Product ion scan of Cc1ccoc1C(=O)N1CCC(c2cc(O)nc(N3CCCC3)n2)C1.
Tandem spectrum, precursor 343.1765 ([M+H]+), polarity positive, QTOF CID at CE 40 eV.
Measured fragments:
97.076 <2> 109.029 <100> [C6H5O2+] 122.060 <6> [C7H8NO+] 204.115 <2> [C11H14N3O+] 205.121 <2> 206.130 <14> [C11H16N3O+] 216.114 <5> [C12H14N3O+] 218.130 <20> [C12H16N3O+] 230.082 <2> 233.140 <5> [C12H17N4O+] 236.140 <3> 261.135 <21> [C13H17N4O2+] 343.177 <13> [C18H23N4O3+]
